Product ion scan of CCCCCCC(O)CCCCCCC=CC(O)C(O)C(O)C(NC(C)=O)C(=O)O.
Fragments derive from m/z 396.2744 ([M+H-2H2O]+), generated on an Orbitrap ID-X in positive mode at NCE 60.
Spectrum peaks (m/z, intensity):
5-30%: 43.018,57.070,72.044,82.065,95.049,117.070,124.039,131.085. >30%: 55.054,58.029,60.044,67.054,69.070,74.023,79.054,81.070,91.054,93.070,95.085,105.070.
